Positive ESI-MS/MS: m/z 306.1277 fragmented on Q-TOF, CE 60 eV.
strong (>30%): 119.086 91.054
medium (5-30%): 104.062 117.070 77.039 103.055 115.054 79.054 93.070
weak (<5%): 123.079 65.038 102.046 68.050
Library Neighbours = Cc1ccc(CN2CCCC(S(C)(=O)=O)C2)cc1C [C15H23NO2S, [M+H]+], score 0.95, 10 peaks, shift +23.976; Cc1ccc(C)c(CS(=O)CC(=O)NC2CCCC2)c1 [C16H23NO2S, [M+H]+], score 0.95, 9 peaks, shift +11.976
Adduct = [M+H]+
Formula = C15H19N3O2S
Fragments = 119.086 C9H11+; 104.062 C8H8+; 91.054 C7H7+
Diagnostic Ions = 91.054 = benzyl/tropylium, 77.039 = phenyl
Groups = sulfone; benzene ring
Smiles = Cc1ccc(CS(=O)(=O)Cc2nc(C3CC3)n[nH]2)cc1C
